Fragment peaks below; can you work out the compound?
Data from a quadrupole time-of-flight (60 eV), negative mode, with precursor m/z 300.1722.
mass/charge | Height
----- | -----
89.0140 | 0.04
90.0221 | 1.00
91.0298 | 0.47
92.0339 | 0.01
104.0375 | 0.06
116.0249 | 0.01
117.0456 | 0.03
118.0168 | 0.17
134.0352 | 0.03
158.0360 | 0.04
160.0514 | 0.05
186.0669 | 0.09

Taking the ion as [M-H]-, the neutral mass is 300.1722 + 1.0073 = 301.1795 Da.
My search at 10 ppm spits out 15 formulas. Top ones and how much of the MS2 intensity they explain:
C17H23N3O2 +1.5 ppm, 99%
C15H28NO3P -4.0 ppm, 100%
C12H24ClN7 +4.3 ppm, 95%
C16H28ClNO2 -4.6 ppm, 96%
C15H22F3N3 +9.6 ppm, 90%
Tied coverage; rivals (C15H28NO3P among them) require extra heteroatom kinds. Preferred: C17H23N3O2, +1.5 ppm, RDBE 8.
Top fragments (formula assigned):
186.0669 C10H8N3O-, loss of C7H14O
118.0168 C6H2N2O-, loss of C11H20NO
104.0375 C6H4N2-, loss of C11H18NO2
91.0298 C5H3N2-, loss of C12H19NO2
90.0221 C5H2N2-, loss of C12H20NO2
Parts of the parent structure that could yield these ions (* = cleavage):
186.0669 *C1CCCN1C(=O)c1cc(C#N)c[nH]1
118.0168 *C(=O)c1cc(C#N)c[nH]1
91.0298 *c1cc(C#N)c[nH]1
90.0221 *c1cc(C#N)c[nH]1
Identified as 5-[2-(2-hydroxy-2-methylcyclohexyl)pyrrolidine-1-carbonyl]-1H-pyrrole-3-carbonitrile (C17H23N3O2); SMILES: CC1(O)CCCCC1C1CCCN1C(=O)c1cc(C#N)c[nH]1
